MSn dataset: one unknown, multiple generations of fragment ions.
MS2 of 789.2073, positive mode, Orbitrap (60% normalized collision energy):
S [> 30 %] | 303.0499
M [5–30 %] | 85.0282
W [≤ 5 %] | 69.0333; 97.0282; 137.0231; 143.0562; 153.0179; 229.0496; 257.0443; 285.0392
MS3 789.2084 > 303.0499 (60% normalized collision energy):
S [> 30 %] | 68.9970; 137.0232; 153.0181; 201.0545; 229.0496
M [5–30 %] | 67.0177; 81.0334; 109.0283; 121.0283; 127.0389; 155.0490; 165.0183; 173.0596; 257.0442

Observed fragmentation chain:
C33H41O22+ -(C18H30O15)-> C15H11O7+
Q: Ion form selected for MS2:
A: [M+H]+
Q: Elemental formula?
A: C33H40O22
Q: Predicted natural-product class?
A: Shikimates and Phenylpropanoids; Flavonoids; Flavonols
Q: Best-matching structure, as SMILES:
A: O=c1c(OC2OC(CO)C(O)C(O)C2O)c(-c2ccc(O)c(O)c2)oc2cc(OC3OC(COC4OC(CO)C(O)C(O)C4O)C(O)C(O)C3O)cc(O)c12
Q: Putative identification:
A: Quercetin 3-O-beta-D-glucose-7-O-beta-D-gentiobioside
